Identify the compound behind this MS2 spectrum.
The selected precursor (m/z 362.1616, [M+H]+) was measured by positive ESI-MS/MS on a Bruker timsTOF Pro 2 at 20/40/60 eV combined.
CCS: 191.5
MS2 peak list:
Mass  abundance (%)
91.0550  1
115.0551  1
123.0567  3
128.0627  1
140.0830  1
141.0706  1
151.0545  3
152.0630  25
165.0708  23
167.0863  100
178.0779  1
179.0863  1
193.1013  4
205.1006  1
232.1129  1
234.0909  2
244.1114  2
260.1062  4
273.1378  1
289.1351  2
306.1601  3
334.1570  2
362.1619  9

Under [M+H]+, neutral M equals 362.1616 - 1.0073 = 361.1543 Da.
Filtering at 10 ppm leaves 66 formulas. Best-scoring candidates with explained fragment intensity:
C11H21FN9O2P +0.9 ppm, 97%
C20H19N5O2 +1.2 ppm, 100%
C17H20FN5O3 -1.9 ppm, 98%
The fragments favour C20H19N5O2 (+1.2 ppm; RDBE 14).
What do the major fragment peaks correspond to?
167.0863 C13H11+, loss of C7H9N5O2
165.0708 C13H9+, loss of C7H11N5O2
Assign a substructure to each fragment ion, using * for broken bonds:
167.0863 *C(c1ccccc1)c1ccccc1
165.0708 *C(c1ccccc1)c1ccccc1
Correct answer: c1c(C(N)=O)nnn1C1CN(C(=O)C(c2ccccc2)c2ccccc2)C1 with formula C20H19N5O2
